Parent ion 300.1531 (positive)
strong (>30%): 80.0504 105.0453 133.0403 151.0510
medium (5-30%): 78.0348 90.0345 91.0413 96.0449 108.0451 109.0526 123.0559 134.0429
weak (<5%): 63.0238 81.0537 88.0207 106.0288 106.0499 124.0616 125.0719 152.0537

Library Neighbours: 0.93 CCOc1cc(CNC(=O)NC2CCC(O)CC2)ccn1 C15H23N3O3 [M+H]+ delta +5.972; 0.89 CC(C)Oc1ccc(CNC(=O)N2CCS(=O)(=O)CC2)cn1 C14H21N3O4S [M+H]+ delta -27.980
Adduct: [M+H]+
Formula: C14H19F2N3O2
Precursor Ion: C14H20F2N3O2+
Smiles: O=C(NCc1ccnc(OC2CCCC2)c1)NCC(F)F
Instrument: Bruker timsTOF Pro 2
Collision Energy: 60 eV
Ccs: 169.7
